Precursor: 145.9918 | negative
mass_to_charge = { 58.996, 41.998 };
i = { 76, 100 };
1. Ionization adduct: [M-H]-
2. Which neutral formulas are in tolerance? C4H5NO3S (+0.4 ppm)
3. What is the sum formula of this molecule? C4H5NO3S
4. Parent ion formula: C4H4NO3S-
5. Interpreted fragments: 58.996 C2H3S-; 41.998 CNO-
6. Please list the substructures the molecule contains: carboxylic acid; thioether
7. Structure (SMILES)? O=C1NC(C(=O)O)CS1
8. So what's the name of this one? Procysteine
9. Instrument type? Orbitrap ID-X
10. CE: 60% (normalized)
